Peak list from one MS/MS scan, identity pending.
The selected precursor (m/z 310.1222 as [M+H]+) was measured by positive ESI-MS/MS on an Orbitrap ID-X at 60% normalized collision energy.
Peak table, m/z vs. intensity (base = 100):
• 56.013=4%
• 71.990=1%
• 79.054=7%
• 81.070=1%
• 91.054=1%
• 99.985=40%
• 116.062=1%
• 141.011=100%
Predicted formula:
C14H19N3O3S
Proposed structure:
C(=O)(NC1CC2CC(CO)CC21)C(=O)Nc1cnc(C)s1
